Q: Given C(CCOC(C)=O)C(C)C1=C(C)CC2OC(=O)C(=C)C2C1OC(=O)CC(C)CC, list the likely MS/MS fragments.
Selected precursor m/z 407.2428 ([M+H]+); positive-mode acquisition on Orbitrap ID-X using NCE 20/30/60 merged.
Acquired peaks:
m/z;Abund;assignment
55.054;4.6;C4H7+
91.054;5.0;
105.070;8.1;C8H9+
117.070;4.6;C9H9+
121.065;5.0;C8H9O+
128.062;20.5;C10H8+
129.070;26.3;C10H9+
131.085;6.1;C10H11+
142.078;8.2;C11H10+
143.085;46.4;C11H11+
147.080;9.3;C10H11O+
157.101;15.0;C12H13+
175.076;13.8;C11H11O2+
185.133;100.0;C14H17+
189.091;5.6;C12H13O2+
195.117;11.6;
213.128;15.0;C15H17O+
231.139;6.1;C15H19O2+
245.154;6.6;C16H21O2+
